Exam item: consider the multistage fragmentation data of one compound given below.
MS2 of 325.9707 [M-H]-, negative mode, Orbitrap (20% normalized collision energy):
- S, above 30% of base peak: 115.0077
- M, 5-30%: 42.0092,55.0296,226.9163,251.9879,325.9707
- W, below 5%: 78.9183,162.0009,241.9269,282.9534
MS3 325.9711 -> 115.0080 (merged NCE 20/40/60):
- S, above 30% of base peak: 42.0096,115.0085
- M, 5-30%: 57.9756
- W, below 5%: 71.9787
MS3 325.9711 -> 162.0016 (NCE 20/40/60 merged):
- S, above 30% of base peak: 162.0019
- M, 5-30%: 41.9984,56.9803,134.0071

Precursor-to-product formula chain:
C10H9BrN5OS- -(C8H6BrNO)-> C2H3N4S-
C10H9BrN5OS- -(C2H5BrN4)-> C8H4NOS-
{"formula": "C10H10BrN5OS", "smiles": "Cn1nnnc1SCC(=O)Nc1cccc(Br)c1"}
